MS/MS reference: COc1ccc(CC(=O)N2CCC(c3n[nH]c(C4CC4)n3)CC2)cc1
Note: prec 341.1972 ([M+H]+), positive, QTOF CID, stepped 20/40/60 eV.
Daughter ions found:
- abundant (above 30% of base peak): 121.0651 [C8H9O+] / 191.1294 [C10H15N4+] / 193.1451 [C10H17N4+] / 341.1978 [C19H25N4O2+]
- less abundant (5-30%): 110.0717 [C5H8N3+] / 136.0874 [C7H10N3+] / 150.1028 [C8H12N3+] / 176.1186 [C10H14N3+]
- low abundance (below 5%): 77.0391 [C6H5+] / 78.0466 [C6H6+] / 82.0657 [C5H8N+] / 91.0547 [C7H7+] / 148.0872 [C8H10N3+] / 164.1188 [C9H14N3+] / 323.1873 [C19H23N4O+]
Collision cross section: 180.6
